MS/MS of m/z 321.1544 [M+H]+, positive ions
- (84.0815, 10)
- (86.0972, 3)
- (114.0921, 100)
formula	C13H19F3N4O2
precursor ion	C13H20F3N4O2+
fragments	114.0921 C6H12NO+, 86.0972 C5H12N+, 84.0815 C5H10N+
smiles	CCN1CCOCC1CC(=O)Nc1ccn(CC(F)(F)F)n1
instrument	Bruker timsTOF Pro 2
collision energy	40 eV
